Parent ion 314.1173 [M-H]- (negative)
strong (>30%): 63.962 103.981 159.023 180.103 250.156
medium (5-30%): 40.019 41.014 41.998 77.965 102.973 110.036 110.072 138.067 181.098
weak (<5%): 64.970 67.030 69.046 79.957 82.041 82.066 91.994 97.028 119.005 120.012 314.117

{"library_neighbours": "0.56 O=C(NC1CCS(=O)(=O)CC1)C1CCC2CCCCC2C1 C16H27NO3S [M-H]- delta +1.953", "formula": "C13H21N3O4S", "precursor_ion": "C13H20N3O4S-", "smiles": "CC1CCC(O)(c2nc(CS(=O)(=O)NC3CC3)no2)CC1", "instrument": "Orbitrap ID-X, MSn scans merged into one pseudo-MS2", "collision_energy": "NCE 15/20/40/60 merged"}
